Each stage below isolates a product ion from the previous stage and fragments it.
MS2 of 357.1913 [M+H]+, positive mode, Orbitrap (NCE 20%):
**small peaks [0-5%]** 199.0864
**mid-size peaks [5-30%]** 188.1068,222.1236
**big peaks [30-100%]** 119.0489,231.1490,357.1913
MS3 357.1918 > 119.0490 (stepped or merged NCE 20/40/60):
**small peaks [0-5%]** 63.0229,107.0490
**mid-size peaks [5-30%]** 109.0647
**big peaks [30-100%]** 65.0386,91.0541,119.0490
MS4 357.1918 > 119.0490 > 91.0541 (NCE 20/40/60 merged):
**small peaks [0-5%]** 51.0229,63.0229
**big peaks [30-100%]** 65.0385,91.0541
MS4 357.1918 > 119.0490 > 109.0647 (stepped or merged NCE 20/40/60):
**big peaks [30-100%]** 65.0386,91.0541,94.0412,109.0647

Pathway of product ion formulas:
C19H25N4O3+ -(C11H18N4O2)-> C8H7O+ -(CO)-> C7H7+
- What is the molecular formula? C19H24N4O3
- SMILES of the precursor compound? Cc1cc(NC(=O)CN2CCC(NC(=O)c3ccccc3C)CC2)no1
